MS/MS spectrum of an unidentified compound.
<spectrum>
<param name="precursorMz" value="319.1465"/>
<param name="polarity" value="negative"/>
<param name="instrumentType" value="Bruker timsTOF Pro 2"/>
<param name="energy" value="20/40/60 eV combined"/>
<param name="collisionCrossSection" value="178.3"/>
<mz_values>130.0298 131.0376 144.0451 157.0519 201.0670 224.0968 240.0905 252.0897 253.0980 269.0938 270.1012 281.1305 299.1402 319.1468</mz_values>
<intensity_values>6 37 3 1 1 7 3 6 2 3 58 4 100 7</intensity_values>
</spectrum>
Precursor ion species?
[M-H]-
What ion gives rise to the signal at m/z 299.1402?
C17H19N2O3-
Which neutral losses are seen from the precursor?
FH (hydrogen fluoride) to 299.1402
Which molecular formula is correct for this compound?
C17H21FN2O3
Structure, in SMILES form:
CCOc1ccc2cc(C(=O)N3CCCC(F)(CO)C3)[nH]c2c1
So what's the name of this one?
[1-(6-ethoxy-1H-indole-2-carbonyl)-3-fluoropiperidin-3-yl]methanol
